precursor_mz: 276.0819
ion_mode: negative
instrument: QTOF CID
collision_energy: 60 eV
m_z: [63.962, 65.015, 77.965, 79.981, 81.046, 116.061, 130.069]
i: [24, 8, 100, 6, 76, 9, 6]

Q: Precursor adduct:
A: [M-H]-
Q: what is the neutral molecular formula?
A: C13H15N3O2S
Q: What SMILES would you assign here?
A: Cn1cc(S(=O)(=O)NC2CCc3ccccc32)cn1
